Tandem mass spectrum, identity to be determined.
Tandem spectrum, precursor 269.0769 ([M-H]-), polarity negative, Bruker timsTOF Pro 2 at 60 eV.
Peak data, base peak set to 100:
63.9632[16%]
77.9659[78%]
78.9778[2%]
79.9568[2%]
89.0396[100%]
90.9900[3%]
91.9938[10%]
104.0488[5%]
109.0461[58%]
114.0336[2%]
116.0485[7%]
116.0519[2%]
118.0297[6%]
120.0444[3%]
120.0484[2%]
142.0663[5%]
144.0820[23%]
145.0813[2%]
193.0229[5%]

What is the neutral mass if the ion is [M-H]-? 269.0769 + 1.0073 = 270.0842 Da.
Even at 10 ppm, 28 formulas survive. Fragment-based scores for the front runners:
C12H15FN2O2S +1.3 ppm, 97%
C14H16ClFO2 +7.0 ppm, 73%
C13H16FO3P +7.7 ppm, 77%
The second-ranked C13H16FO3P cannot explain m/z 63.9632, whereas C12H15FN2O2S assigns it as O2S-.
Of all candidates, C12H15FN2O2S explains the product ions best (+1.3 ppm, RDBE 6).
Annotated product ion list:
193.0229 C9H6FN2S-, loss of C3H8O2
109.0461 C7H6F-, loss of C5H8N2O2S
89.0396 C7H5-, loss of C5H9FN2O2S
77.9659 NO2S-, loss of C12H14FN
63.9632 O2S-, loss of C12H14FN2
Fragment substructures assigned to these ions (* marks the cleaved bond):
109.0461 *c1c(C)cccc1F
89.0396 *c1cccc(C)c1*
77.9659 *NS(*)(=O)=O
The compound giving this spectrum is N-(1-cyanobutan-2-yl)-2-fluoro-6-methylbenzene-1-sulfonamide, C12H15FN2O2S, SMILES C(C#N)C(CC)NS(=O)(=O)c1c(C)cccc1F.
